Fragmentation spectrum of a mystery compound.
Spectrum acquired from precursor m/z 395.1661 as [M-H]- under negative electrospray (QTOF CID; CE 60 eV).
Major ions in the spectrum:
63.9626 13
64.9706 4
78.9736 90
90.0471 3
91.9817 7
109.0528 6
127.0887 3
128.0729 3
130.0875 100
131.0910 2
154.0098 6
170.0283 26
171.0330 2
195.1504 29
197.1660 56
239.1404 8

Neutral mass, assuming [M-H]-: 395.1661 + 1.0073 = 396.1734 Da.
Elemental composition C19H28N2O5S (+3.7 ppm, RDBE 7), picked from 109 formulas within 10 ppm.
Diagnostic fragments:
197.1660 C11H21N2O-, loss of C8H6O4S
195.1504 C11H19N2O-, loss of C8H8O4S
170.0283 C7H8NO2S-, loss of C12H19NO3
130.0875 C6H12NO2-, loss of C13H15NO3S
78.9736 HNO2S-, loss of C19H26NO3
Observed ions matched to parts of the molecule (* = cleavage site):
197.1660 *C(NC(=O)C1CCN(*)CC1)C(C)CC
195.1504 *C(NC(=O)C1CCN(*)CC1)C(C)CC
170.0283 *N(*)S(=O)(=O)Cc1ccccc1
130.0875 *NC(C(=O)O)C(C)CC
Pretty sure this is (2S,3S)-3-methyl-2-[(1-phenylmethanesulfonylpiperidin-4-yl)formamido]pentanoic acid, C19H28N2O5S, SMILES S(=O)(=O)(Cc1ccccc1)N1CCC(C(=O)NC(C(=O)O)C(C)CC)CC1.
